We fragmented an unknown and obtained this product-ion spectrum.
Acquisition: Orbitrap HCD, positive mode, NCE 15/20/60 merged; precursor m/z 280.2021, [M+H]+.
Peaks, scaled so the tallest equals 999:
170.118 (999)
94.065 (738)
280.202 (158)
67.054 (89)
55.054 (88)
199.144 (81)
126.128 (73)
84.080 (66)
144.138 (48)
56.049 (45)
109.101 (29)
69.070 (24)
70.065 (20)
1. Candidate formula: C15H25N3O2
2. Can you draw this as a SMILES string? Cn1cccc1CNC(=O)N1CCC(CC)(CO)CC1
